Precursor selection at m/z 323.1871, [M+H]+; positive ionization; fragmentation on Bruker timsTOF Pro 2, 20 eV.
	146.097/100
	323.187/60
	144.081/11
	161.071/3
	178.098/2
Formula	C19H22N4O
Smiles	c1nc(C)nc(C2CC2)c1C(=O)NC1CN(C)Cc2ccccc21
Name	4-cyclopropyl-2-methyl-N-(2-methyl-1,2,3,4-tetrahydroisoquinolin-4-yl)pyrimidine-5-carboxamide
